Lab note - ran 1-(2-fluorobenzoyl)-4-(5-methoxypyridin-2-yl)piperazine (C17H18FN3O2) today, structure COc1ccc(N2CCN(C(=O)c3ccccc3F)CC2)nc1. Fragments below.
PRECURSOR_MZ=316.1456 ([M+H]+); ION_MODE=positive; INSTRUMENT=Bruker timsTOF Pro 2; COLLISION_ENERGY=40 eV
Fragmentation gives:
Big peaks: 123.025. Mid-size peaks: 95.030, 166.067. Small peaks: 151.087, 192.113.
Collision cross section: 168.8
